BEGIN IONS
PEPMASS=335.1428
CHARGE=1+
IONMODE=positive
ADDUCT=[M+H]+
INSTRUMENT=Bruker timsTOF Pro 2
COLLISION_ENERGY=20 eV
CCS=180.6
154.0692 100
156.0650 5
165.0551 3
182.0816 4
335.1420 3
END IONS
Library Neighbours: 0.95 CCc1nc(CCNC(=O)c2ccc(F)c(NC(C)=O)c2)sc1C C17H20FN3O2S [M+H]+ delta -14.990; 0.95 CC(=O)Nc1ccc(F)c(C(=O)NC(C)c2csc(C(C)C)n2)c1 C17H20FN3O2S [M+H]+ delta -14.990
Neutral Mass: 334.1351
Candidate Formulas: C9H24ClFN6O2S (+0.4 ppm), C17H22N2O3S (+1.2 ppm), C16H25Cl2FN2 (-7.1 ppm), C14H26N2O3S2 (-8.9 ppm); 62 CHNOPSFCl formulas within 10 ppm
Formula: C17H22N2O3S
Smiles: COc1ccc(OC)c(C(=O)NC(C)(C)c2nc(C)c(C)s2)c1
